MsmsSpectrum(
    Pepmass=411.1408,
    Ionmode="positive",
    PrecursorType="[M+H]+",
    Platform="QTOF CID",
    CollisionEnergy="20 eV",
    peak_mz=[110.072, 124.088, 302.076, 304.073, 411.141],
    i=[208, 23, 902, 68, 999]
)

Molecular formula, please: C20H19FN6OS
Product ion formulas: 302.076 C15H13FN3OS+
Anyone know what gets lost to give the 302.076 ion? C5H7N3
Predicted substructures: tertiary amine, benzene ring, thiophene, pyrimidine, aryl fluoride
2D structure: CN(Cc1nc2cc(-c3ccc(F)cc3)sc2c(=O)[nH]1)Cc1nnc2n1CCC2
